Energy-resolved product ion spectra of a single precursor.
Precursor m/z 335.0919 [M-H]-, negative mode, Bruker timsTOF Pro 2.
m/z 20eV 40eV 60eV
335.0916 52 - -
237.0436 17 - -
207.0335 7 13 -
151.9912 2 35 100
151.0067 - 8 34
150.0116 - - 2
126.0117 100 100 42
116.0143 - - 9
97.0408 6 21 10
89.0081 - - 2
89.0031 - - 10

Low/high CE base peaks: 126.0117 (C6H5ClN-) / 151.9912 (C7H3ClNO-).
Q: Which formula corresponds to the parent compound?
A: C15H17ClN4O3
Q: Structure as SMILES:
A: n1cc(OC2COCC2NC(=O)Cc2ccncc2Cl)cn1C
